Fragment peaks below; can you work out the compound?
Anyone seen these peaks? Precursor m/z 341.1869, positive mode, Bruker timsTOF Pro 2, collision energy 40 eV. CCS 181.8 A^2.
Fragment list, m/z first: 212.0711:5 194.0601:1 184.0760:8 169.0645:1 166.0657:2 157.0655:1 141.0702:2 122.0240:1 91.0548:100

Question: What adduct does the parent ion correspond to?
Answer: [M+H]+
Question: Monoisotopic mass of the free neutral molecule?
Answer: 340.1787
Question: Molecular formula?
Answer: C20H24N2O3
Question: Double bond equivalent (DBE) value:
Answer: 10
Question: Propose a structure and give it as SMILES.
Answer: c1ccc(COc2cc(C(=O)N(C)CC3CCCOC3)ccn2)cc1
Question: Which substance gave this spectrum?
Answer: 2-(benzyloxy)-N-methyl-N-[(oxan-3-yl)methyl]pyridine-4-carboxamide
